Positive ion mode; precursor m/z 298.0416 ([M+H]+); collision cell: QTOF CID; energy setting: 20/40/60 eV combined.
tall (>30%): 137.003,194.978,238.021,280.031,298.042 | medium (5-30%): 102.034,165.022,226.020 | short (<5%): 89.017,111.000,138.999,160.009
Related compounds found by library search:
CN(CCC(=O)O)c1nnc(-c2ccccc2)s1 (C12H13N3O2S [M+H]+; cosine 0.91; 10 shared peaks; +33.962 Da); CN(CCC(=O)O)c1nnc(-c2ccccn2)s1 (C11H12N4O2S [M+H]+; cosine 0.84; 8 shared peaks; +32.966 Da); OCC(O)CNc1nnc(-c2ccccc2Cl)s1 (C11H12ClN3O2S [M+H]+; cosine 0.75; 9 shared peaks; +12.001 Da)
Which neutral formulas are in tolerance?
C12H12ClN3O2S (+1.5 ppm), C6H12F4N3O2PS (+6.5 ppm), C10H11ClF3N3S (+9.7 ppm), C9H16ClN3O2S2 (-9.8 ppm); 61 CHNOPSFCl formulas within 10 ppm
Which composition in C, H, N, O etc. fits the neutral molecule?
C12H12ClN3O2S
Assign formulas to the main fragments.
280.031 C12H11ClN3OS+, 238.021 C10H9ClN3S+, 226.020 C9H9ClN3S+, 194.978 C8H4ClN2S+, 111.000 C6H4Cl+
NEUTRAL_LOSSES:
H2O (water) to 280.031; C2H4O2 (acetic acid) to 238.021
Proposed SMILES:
CN(CCC(=O)O)c1nnc(-c2ccccc2Cl)s1
